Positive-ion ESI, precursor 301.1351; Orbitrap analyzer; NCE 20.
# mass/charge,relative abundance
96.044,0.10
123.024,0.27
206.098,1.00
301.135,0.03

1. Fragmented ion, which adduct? [M+H]+
2. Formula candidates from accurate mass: C17H17FN2O2 (+1.4 ppm), C12H18ClFN6 (+4.2 ppm), C7H18F2N8OS (-4.7 ppm); 19 CHNOPSFCl formulas within 5 ppm
3. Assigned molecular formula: C17H17FN2O2
4. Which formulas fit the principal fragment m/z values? 206.098 C12H13FNO+; 123.024 C7H4FO+; 96.044 C5H6NO+
5. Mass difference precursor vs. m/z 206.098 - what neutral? C5H5NO
6. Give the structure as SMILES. O=C(c1ccccc1F)N1CCC(Oc2ccccn2)CC1
